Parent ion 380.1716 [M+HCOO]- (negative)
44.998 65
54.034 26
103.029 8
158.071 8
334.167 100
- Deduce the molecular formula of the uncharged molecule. C19H21N5O
- Best-matching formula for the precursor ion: C20H22N5O3-
- What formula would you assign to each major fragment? 158.071 C9H8N3-
- Compound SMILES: CN(C)c1cccc(C(=O)NCc2cc(-c3cccnc3)nn2C)c1
- Which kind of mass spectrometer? Orbitrap ID-X
- Which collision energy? stepped or merged NCE 15/20/60
